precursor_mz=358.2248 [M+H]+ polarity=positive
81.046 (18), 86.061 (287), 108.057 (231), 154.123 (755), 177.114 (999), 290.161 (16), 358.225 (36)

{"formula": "C19H27N5O2", "precursor_ion": "C19H28N5O2+", "smiles": "CC(C)c1nnc2ccc(NC(=O)C3COCCN3C3CCCC3)cn12", "instrument": "Bruker timsTOF Pro 2", "collision_energy": "40 eV", "ccs": "193.4"}
